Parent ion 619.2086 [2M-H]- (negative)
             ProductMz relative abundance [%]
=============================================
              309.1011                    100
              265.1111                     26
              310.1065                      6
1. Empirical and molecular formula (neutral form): C15H19ClN2O3
2. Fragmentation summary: 309.1011 C15H18ClN2O3-, 265.1111 C14H18ClN2O-
3. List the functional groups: carboxylic acid; amide; tertiary amine; benzene ring; piperidine; aryl chloride
4. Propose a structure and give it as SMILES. C1C(NC(C)=O)CCCN1Cc1ccc(C(=O)O)c(Cl)c1
5. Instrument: Bruker timsTOF Pro 2
6. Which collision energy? 20/40/60 eV combined
7. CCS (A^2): 237.8
